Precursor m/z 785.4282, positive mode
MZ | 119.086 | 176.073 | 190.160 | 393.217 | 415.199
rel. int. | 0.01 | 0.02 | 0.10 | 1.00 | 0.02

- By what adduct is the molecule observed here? [2M+H]+
- Monoisotopic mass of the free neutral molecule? 392.2100
- Suggest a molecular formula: C24H28N2O3
- Give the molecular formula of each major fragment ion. 393.217 C24H29N2O3+; 190.160 C13H20N+
- Unsaturation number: 12
- What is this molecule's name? 3-(4-{2-[3-(4-ethylphenyl)piperidin-1-yl]-2-oxoethyl}phenyl)-1,3-oxazolidin-2-one
- Predicted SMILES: CCc1ccc(C2CCCN(C(=O)Cc3ccc(N4CCOC4=O)cc3)C2)cc1
- Instrument: Bruker timsTOF Pro 2
- Which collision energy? stepped 20/40/60 eV
- Collision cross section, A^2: 284.1
